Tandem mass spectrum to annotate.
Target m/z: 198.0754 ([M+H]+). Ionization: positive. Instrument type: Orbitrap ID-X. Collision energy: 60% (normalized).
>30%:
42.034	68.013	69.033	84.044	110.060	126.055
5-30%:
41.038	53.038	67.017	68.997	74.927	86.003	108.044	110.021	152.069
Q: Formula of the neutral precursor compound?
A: C9H11NO4
Q: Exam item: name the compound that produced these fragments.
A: 2-(4-hydroxy-6-methyl-2-oxopyridin-1(2H)-yl)propanoic acid
Q: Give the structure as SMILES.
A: Cc1cc(O)cc(=O)n1C(C)C(=O)O
